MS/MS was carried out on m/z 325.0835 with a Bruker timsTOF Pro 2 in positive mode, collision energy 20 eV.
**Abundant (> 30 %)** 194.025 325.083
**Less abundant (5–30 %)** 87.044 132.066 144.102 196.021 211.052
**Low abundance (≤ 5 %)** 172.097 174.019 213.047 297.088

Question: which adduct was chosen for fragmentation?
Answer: [M+H]+
Question: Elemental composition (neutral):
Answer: C12H15F3N2O3S
Question: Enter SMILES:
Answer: CCC(NC(=O)C1COCCO1)c1nc(C(F)(F)F)cs1
Question: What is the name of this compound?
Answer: N-{1-[4-(trifluoromethyl)-1,3-thiazol-2-yl]propyl}-1,4-dioxane-2-carboxamide
